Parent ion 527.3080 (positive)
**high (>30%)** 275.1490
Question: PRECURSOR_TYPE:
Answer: [2M+Na]+
Question: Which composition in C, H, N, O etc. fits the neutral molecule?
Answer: C12H20N4O2
Question: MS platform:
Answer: Bruker timsTOF Pro 2
Question: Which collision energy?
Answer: 40 eV
